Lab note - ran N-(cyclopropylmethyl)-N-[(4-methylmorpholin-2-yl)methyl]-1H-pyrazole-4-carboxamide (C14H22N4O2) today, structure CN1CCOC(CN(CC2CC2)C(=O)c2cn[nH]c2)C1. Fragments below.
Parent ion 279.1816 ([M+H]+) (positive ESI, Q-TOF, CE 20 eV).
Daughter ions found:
over 30%: 279.182,225.135
5 to 30%: 185.165,168.139,131.119,114.092
up to 5%: 180.114,151.087,149.072,112.076,100.076,95.025
